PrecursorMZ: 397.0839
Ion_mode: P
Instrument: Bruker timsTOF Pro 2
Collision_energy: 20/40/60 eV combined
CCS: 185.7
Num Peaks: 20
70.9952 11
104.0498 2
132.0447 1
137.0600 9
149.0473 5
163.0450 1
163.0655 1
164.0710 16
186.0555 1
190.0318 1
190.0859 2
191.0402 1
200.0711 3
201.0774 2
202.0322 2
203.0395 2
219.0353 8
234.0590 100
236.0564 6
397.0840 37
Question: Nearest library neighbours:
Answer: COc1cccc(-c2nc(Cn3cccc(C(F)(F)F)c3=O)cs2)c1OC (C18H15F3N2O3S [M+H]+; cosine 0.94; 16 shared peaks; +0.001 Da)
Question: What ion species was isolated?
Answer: [M+H]+
Question: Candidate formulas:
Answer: C18H15F3N2O3S (+2.7 ppm), C10H11F3N8O6 (+3.2 ppm), C12H20F4N2O4S2 (-8.7 ppm); 223 CHNOPSFCl formulas within 10 ppm
Question: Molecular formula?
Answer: C18H15F3N2O3S
Question: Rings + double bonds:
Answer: 11
Question: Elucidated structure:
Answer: c1cc(=O)n(Cc2csc(-c3cccc(OC)c3OC)n2)cc1C(F)(F)F
